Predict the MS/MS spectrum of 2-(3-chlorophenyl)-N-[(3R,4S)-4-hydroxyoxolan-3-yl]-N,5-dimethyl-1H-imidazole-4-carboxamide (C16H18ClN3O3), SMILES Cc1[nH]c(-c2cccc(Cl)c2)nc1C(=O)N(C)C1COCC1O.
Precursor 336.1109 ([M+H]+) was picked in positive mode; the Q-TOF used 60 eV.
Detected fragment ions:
msms = [(111.000,18,"C6H4Cl+"),(123.000,20),(137.016,22),(138.011,36),(150.011,44),(164.027,100),(178.006,92),(219.033,66,"C11H8ClN2O+")]
CCS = 179.3
